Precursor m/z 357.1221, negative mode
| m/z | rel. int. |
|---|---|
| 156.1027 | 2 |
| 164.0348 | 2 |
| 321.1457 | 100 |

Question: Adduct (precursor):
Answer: [M+Cl]-
Question: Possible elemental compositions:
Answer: C14H24F2N2O2S (+0.1 ppm), C16H22N2O5 (-0.5 ppm), C15H28FO2PS (-1.5 ppm), C11H23ClN6O3 (+2.1 ppm), C13H23FN2O6 (-4.1 ppm); 19 CHNOPSFCl formulas within 5 ppm
Question: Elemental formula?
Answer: C16H22N2O5
Question: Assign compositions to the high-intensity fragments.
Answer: 321.1457 C16H21N2O5-
Question: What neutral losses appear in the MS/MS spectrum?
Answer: ClH (hydrogen chloride) to 321.1457
Question: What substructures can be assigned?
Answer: carboxylic acid, amide, piperidine, furan
Question: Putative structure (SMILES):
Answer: CC(NC(=O)c1ccco1)C(=O)N1CCCC(CCC(=O)O)C1
Question: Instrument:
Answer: Orbitrap ID-X
Question: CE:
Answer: 20% (normalized)
